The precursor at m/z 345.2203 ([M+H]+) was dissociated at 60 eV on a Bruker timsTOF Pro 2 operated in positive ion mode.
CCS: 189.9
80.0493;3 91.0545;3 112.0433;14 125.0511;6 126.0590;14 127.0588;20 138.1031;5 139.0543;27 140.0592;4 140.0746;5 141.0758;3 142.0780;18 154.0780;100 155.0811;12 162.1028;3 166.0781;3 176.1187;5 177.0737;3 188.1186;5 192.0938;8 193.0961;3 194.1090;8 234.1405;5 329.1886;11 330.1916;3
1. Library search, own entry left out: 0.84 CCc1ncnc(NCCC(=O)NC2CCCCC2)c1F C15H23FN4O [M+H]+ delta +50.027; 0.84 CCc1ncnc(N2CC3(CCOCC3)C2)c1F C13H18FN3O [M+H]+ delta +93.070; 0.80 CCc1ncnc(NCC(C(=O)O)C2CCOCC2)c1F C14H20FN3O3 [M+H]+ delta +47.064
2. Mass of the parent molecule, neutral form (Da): 344.2125
3. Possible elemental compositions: C18H25FN6 (+1.6 ppm), C14H31ClF2N4O (-7.0 ppm), C20H28N2O3 (+8.8 ppm), C19H30F2O3 (-9.5 ppm); 27 CHNOPSFCl formulas within 10 ppm
4. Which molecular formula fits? C18H25FN6
5. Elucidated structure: CCc1ncnc(N2CC(c3nc(C(C)C)n[nH]3)C(C3CC3)C2)c1F
